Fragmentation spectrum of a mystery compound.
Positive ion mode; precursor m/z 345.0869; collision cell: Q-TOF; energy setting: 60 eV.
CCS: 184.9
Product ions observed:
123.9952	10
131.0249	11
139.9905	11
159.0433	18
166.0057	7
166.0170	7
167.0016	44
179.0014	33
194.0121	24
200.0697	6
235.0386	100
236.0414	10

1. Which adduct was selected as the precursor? [M+H]+
2. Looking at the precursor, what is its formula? C15H14ClN6O2+
3. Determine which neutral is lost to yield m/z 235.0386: C5H6N2O
4. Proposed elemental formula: C15H13ClN6O2
5. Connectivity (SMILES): COc1ccc(C(=O)Nc2ccc(-c3n[nH]c(C)n3)c(Cl)c2)nn1
6. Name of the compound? N-[3-chloro-4-(5-methyl-1H-1,2,4-triazol-3-yl)phenyl]-6-methoxypyridazine-3-carboxamide
